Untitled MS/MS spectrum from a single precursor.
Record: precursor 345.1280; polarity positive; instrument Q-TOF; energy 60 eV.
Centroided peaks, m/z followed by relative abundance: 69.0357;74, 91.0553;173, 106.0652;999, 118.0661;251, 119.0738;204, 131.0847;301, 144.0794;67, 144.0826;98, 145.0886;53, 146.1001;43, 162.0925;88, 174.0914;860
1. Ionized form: [M+H]+
2. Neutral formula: C18H20N2O3S
3. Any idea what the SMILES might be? Cc1occc1SCC(=O)NCc1ccc(N2CCCC2=O)cc1
